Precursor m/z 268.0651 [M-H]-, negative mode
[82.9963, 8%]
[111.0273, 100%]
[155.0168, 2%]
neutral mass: 269.0722
formula: C12H15NO4S
smiles: CCc1ccsc1C(=O)N1CCOCC1C(=O)O
instrument: Bruker timsTOF Pro 2
collision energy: 40 eV
ccs: 159.9
